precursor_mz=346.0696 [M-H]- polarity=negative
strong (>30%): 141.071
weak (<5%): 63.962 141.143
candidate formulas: C16H17N3O2S2 (+1.9 ppm), C10H20Cl2FN5OS (+5.5 ppm), C10H11F2N7O5 (-6.0 ppm), C10H13F4N3O6 (+8.1 ppm), C11H15F2N7S2 (-8.5 ppm); 96 CHNOPSFCl formulas within 10 ppm
formula: C16H17N3O2S2
fragments: 141.071 C11H9-
smiles: CCCNc1nnc(S(=O)(=O)Cc2cccc3ccccc23)s1
instrument: Bruker timsTOF Pro 2
collision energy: 40 eV
ccs: 178.0
